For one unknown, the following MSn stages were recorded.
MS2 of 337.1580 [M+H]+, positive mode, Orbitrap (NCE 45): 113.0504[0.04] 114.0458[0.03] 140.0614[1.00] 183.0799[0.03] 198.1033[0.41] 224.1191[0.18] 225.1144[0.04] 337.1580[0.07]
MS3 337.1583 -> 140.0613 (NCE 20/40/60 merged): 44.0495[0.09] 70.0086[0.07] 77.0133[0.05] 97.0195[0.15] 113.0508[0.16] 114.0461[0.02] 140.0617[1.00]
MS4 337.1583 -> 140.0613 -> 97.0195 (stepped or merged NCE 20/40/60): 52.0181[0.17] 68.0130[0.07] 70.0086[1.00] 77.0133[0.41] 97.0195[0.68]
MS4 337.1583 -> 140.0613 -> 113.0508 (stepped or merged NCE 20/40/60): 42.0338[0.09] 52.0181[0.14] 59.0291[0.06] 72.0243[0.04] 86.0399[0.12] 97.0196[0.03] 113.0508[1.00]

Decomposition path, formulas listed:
C15H19F2N6O+ -(C9H12FN3O)-> C6H7FN3+ -(C2H5N)-> C4H2FN2+
C15H19F2N6O+ -(C9H12FN3O)-> C6H7FN3+ -(CHN)-> C5H6FN2+
formula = C15H18F2N6O
smiles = CC(C)c1nc(N2CCN(c3ncncc3F)CC2)[nH]c(=O)c1F
